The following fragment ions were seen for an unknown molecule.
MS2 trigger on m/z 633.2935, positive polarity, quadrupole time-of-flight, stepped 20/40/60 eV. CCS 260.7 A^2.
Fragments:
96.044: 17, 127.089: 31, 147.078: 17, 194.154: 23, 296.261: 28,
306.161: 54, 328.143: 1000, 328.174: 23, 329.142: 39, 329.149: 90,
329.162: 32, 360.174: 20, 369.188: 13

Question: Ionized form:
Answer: [2M+Na]+
Question: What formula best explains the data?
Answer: C19H19N3O
Question: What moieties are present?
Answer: amide, benzene ring, pyrazole
Question: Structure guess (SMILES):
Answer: CC(C)c1ccc(C(=O)Nc2c[nH]nc2-c2ccccc2)cc1
